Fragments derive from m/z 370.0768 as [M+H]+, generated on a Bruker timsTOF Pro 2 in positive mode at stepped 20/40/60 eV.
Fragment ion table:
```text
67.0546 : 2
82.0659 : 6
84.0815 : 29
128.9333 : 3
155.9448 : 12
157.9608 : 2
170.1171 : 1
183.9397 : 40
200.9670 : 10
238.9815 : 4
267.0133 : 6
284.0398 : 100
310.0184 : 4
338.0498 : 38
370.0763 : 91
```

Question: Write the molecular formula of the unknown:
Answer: C15H20BrN3O3
Question: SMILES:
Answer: COCCC(=O)N1CCC(NC(=O)c2ccncc2Br)CC1
